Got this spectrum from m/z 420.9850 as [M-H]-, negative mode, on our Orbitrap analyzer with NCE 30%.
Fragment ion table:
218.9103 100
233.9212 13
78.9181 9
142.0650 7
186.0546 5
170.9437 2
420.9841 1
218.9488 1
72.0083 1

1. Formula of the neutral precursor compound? C17H15BrN2O4S
2. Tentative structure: O=C(O)C(Cc1c[nH]c2ccccc12)NS(=O)(=O)c1ccc(Br)cc1
